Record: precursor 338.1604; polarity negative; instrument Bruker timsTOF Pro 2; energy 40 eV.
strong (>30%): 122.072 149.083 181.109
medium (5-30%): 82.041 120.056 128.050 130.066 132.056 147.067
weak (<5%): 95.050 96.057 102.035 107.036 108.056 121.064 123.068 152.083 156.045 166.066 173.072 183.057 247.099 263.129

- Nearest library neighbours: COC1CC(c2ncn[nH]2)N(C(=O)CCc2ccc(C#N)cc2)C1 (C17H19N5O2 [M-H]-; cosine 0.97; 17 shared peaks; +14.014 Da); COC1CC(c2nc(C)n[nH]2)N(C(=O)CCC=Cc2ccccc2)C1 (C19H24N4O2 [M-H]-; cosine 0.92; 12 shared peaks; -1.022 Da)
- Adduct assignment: [M-H]-
- exact_mass_neutral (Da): 339.1695
- From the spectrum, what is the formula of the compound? C18H21N5O2
- Output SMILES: C1C(OC)CC(c2nc(C)n[nH]2)N1C(=O)CCc1ccc(C#N)cc1
